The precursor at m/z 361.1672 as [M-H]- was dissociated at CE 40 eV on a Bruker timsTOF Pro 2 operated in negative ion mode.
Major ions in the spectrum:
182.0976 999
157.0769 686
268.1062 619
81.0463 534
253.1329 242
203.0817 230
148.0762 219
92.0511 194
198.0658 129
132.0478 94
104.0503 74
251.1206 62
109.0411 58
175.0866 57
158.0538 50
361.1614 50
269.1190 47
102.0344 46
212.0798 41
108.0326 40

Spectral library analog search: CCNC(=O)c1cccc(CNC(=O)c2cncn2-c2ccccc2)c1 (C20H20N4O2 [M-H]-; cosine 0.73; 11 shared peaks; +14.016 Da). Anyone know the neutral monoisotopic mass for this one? 362.1743. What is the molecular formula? C21H22N4O2. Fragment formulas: 268.1062 C15H14N3O2-; 203.0817 C11H11N2O2-; 157.0769 C10H9N2-; 148.0762 C9H10NO-; 81.0463 C4H5N2-. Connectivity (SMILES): CCNC(=O)c1cccc(CNC(=O)c2cnc(C)n2-c2ccccc2)c1.
